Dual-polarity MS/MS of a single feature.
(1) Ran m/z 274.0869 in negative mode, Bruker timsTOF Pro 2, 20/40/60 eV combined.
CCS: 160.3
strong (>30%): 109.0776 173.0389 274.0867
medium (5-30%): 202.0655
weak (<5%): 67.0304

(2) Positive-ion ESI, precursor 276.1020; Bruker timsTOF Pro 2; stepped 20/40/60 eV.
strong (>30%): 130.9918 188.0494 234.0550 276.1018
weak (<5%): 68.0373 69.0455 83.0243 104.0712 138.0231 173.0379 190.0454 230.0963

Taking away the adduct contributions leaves 275.0942 from 274.0869 as [M-H]-, 275.0947 from 276.1020 as [M+H]+.
FORMULA	C10H17N3O4S
FRAGMENTS	from the [M-H]- precursor, 202.0655 C7H12N3O2S-; 173.0389 C6H9N2O2S-; 109.0776 C6H9N2-; 67.0304 C3H3N2-
SMILES	CC(C(=O)O)N(C)S(=O)(=O)c1cnn(C(C)C)c1
